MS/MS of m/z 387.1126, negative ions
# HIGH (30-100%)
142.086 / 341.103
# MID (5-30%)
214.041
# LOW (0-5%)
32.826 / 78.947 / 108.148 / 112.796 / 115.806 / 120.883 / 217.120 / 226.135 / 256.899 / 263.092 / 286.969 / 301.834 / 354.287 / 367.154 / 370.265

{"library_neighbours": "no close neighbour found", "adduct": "[M+HCOO]-", "formula": "C16H20ClFN2O3", "precursor_ion": "C17H21ClFN2O5-", "fragments": "142.086 C7H12NO2-", "groups": "amide, lactam, methoxy, benzene ring, aryl fluoride, aryl chloride", "smiles": "COC1CCCCN(CC(=O)NCc2ccc(Cl)cc2F)C1=O", "instrument": "Bruker timsTOF Pro 2", "collision_energy": "20/40/60 eV combined", "ccs": "187.5"}
